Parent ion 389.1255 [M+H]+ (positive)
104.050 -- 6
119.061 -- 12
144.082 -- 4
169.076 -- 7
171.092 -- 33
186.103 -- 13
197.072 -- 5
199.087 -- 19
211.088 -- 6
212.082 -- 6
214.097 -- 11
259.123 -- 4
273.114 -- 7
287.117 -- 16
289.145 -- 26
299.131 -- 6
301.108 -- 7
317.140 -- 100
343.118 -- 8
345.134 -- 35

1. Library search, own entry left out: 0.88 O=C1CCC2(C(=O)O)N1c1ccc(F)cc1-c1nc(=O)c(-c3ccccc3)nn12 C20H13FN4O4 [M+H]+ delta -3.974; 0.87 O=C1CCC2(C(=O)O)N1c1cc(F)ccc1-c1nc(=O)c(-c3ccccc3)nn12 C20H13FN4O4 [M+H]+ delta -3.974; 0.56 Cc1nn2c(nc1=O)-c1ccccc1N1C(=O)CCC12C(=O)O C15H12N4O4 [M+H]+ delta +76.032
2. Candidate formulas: C21H16N4O4 (+2.8 ppm), C15H17N8O3P (+5.4 ppm), C14H27ClFN2O3PS (+7.6 ppm), C20H21ClF4O (-9.0 ppm), C14H27F2N2O2PS2 (-9.6 ppm); 153 CHNOPSFCl formulas within 10 ppm
3. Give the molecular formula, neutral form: C21H16N4O4
4. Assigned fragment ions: 345.134 C20H17N4O2+, 317.140 C19H17N4O+, 289.145 C18H17N4+
5. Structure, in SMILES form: Cc1cccc2c1N1C(=O)CCC1(C(=O)O)n1nc(-c3ccccc3)c(=O)nc1-2
6. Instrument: Bruker timsTOF Pro 2
7. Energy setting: 40 eV
8. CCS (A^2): 188.4
